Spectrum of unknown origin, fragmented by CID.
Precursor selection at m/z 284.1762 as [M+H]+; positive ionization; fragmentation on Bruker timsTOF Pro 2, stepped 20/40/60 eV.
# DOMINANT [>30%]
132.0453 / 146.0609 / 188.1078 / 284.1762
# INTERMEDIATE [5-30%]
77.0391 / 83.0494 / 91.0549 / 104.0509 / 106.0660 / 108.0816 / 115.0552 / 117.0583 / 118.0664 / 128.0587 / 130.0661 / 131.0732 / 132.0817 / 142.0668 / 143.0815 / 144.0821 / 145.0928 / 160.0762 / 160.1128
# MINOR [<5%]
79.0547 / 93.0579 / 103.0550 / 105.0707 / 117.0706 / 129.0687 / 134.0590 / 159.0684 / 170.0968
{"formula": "C17H21N3O", "groups": "amide, benzene ring, pyrazole", "smiles": "Cc1cc(C)n(Cc2cccc(NC(=O)C3CC3C)c2)n1"}
